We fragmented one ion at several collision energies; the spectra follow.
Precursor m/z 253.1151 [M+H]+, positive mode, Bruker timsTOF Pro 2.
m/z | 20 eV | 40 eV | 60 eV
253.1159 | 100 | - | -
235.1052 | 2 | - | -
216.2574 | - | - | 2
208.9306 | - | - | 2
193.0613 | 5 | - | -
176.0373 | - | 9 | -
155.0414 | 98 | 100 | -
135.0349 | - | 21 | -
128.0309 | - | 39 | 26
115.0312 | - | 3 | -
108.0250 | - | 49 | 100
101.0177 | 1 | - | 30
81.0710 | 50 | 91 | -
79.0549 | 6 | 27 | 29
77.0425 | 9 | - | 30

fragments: 155.0414 C7H5F2N2+, 135.0349 C7H4FN2+, 128.0309 C6H4F2N+, 81.0710 C6H9+
formula: C13H14F2N2O
smiles: C1(O)CCC(Nc2c(F)cc(C#N)cc2F)CC1
